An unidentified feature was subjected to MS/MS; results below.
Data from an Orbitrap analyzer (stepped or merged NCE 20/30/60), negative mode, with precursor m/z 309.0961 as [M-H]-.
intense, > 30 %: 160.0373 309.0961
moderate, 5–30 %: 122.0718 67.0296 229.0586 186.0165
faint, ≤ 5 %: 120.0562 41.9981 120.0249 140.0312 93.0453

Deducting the [M-H]- adduct from the precursor gives 309.0961 + 1.0073 = 310.1034 Da.
23 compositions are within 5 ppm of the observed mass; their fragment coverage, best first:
C14H13F3N4O -2.5 ppm, 100%
C9H19N4O6P -2.7 ppm, 96%
C10H19ClN4O5 -3.3 ppm, 93%
The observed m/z 120.0249 matches C7H3FN-, which is contained in C14H13F3N4O and absent from C9H19N4O6P.
The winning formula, C14H13F3N4O, shows a -2.5 ppm deviation and RDBE 9.
Given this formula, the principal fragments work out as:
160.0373 C7H5F3N-, loss of C7H7N3O
140.0312 C7H4F2N-, loss of C7H8FN3O
122.0718 C6H8N3-, loss of C8H4F3NO
120.0562 C6H6N3-, loss of C8H6F3NO
120.0249 C7H3FN-, loss of C7H9F2N3O
67.0296 C3H3N2-, loss of C11H9F3N2O
41.9981 CNO-, loss of C13H12F3N3; cyanate
Thus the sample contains N-[2-(trifluoromethyl)phenyl]-5H,6H,7H,8H-imidazo[1,5-a]pyrazine-7-carboxamide (C14H13F3N4O), drawn as O=C(Nc1ccccc1C(F)(F)F)N1CCn2cncc2C1.
